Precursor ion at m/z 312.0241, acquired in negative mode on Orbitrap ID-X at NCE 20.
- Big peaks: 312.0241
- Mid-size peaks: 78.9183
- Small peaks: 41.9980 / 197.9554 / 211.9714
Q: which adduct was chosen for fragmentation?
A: [M-H]-
Q: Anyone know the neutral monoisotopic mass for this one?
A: 313.0314
Q: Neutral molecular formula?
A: C13H16BrNO3
Q: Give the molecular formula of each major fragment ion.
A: 78.9183 Br-
Q: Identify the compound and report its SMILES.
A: N(CC1(O)CCOCC1)C(=O)c1cccc(Br)c1
